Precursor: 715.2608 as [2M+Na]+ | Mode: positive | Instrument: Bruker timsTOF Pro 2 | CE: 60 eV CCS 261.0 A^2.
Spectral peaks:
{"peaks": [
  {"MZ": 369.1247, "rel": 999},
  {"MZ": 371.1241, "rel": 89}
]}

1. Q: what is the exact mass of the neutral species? 346.1351
2. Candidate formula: C18H22N2O3S
3. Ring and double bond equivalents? 9
